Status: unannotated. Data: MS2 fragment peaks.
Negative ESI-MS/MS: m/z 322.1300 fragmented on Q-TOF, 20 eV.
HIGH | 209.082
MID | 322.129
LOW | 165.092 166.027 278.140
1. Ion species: [M-H]-
2. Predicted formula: C16H21NO6
3. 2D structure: COc1cc(C(=O)N2CCOCC2C(=O)O)ccc1OC(C)C
